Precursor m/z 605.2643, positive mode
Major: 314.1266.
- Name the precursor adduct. [2M+Na]+
- Formula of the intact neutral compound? C18H17N3O
- What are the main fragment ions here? 314.1266 C18H17N3NaO+
- Instrument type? Bruker timsTOF Pro 2
- Energy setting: 20 eV
- Collision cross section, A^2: 252.4
